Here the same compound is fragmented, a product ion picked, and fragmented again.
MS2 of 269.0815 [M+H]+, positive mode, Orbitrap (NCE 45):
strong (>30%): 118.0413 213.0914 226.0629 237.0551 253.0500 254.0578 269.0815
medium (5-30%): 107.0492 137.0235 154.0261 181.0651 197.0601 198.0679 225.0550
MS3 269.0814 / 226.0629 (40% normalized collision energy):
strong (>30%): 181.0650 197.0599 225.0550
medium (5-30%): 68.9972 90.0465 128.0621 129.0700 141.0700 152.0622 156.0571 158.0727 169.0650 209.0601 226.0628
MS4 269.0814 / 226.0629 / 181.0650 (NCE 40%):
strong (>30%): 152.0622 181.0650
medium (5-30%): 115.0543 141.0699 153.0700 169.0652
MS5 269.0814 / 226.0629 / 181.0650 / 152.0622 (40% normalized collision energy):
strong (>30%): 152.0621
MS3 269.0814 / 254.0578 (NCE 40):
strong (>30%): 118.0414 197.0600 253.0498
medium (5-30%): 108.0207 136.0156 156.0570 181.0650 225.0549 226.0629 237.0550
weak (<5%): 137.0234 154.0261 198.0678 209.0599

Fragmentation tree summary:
C16H13O4+, minus C2H3O gives C14H10O3+, minus CHO2 gives C13H9O+, minus CHO gives C12H8+
C16H13O4+, minus CH3 gives C15H10O4+
Suggest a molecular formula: C16H12O4
What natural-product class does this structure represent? Shikimates and Phenylpropanoids; Isoflavonoids; Isoflavones
Inferred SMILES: COc1ccc(-c2coc3cc(O)ccc3c2=O)cc1
Any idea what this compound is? formononetin
Which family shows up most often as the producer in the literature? Fabaceae
